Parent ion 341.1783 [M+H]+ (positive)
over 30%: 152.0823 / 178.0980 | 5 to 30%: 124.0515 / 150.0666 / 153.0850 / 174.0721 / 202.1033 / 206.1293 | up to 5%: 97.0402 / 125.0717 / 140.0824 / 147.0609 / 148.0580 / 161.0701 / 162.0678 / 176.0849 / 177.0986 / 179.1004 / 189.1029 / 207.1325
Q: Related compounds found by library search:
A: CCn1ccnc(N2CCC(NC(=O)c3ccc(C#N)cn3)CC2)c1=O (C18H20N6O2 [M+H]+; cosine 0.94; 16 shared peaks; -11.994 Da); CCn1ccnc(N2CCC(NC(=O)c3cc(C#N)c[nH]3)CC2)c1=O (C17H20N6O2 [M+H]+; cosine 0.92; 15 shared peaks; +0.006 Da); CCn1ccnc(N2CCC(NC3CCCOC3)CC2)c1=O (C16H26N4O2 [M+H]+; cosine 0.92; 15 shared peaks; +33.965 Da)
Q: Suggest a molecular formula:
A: C19H21FN4O
Q: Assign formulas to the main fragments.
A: 206.1293 C11H16N3O+; 178.0980 C9H12N3O+; 152.0823 C7H10N3O+
Q: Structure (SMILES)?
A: CCn1ccnc(N2CCC(c3c[nH]c4cc(F)ccc34)CC2)c1=O
Q: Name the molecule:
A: 1-ethyl-3-[4-(6-fluoro-1H-indol-3-yl)piperidin-1-yl]-1,2-dihydropyrazin-2-one
Q: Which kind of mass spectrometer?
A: Bruker timsTOF Pro 2
Q: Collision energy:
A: 40 eV
